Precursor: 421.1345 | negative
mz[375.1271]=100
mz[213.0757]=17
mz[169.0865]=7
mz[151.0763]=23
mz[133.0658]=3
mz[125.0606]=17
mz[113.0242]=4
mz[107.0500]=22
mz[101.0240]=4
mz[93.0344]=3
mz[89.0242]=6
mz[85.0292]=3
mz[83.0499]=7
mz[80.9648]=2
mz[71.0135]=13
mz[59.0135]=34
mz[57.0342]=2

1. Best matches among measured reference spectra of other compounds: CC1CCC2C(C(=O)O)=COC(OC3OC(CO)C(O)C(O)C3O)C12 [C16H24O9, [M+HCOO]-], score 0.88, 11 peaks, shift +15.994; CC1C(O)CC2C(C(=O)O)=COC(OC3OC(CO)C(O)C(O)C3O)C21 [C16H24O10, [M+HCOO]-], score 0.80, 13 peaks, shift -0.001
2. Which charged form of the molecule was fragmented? [M+HCOO]-
3. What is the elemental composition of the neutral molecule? C16H24O10
4. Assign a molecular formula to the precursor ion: C17H25O12-
5. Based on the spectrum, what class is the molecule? Terpene glycosides
6. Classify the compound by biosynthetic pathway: Terpenoids / Monoterpenoids / Iridoids monoterpenoids
7. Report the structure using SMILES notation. CC1(O)CCC2C(C(=O)O)=COC(OC3OC(CO)C(O)C(O)C3O)C21
8. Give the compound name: Mussaenosidic acid
9. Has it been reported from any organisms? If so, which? Cistanche tubulosa, Cistanche phelypaea, among others
10. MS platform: Orbitrap ID-X
11. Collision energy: NCE 15/20/60 merged
